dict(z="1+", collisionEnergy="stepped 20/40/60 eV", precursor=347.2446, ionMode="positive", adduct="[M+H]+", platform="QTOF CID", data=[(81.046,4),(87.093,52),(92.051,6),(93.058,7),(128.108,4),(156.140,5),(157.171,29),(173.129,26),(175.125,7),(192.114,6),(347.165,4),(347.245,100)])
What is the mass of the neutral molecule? 346.2369
Calculated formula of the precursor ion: C19H31N4O2+
What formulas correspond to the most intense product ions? 175.125 C11H15N2+; 157.171 C9H21N2+; 87.093 C4H11N2+
Which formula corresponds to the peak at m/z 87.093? C4H11N2+
Which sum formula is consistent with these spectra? C19H30N4O2
SMILES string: CCC(C)(C)N1CCN(C(=O)NCc2ccc(C(=O)NC)cc2)CC1
